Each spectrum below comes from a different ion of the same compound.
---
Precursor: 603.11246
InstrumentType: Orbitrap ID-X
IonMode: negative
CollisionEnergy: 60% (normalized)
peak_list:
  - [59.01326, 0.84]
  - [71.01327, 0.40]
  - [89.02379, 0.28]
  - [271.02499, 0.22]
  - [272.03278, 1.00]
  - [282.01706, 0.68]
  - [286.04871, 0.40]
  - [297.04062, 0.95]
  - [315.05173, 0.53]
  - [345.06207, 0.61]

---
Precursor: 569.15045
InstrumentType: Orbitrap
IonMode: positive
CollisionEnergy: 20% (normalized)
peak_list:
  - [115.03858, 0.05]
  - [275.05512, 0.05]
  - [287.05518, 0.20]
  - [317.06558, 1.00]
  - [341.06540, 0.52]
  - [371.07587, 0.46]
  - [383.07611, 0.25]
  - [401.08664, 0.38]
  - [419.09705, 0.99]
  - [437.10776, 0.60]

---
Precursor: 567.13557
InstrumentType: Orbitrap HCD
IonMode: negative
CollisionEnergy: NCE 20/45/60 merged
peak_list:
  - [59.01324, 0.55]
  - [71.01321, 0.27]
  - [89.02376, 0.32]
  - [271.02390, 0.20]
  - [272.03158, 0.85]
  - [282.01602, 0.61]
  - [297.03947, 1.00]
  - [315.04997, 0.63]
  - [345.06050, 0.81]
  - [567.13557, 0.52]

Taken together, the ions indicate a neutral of 568.1431 from 603.11246 as [M+Cl]-, 568.1432 from 569.15045 as [M+H]+, 568.1428 from 567.13557 as [M-H]-.
1. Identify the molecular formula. C25H28O15
2. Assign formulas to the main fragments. from the [M-H]- precursor, 345.06050 C17H13O8-, 315.04997 C16H11O7-, 297.03947 C16H9O6-, 282.01602 C15H6O6-, 272.03158 C14H8O6-
3. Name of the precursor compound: Polygalaxanthone XI
4. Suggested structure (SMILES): COc1cc2c(=O)c3c(O)c(C4OC(CO)C(O)C(O)C4OC4OCC(O)(CO)C4O)c(O)cc3oc2cc1O
5. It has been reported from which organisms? Polygala tenuifolia
